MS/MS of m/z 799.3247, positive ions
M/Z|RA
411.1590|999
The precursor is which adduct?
[2M+Na]+
Neutral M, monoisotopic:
388.1666
Formula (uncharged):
C20H25ClN4O2
Instrument:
Bruker timsTOF Pro 2
CE:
40 eV
CCS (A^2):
267.3
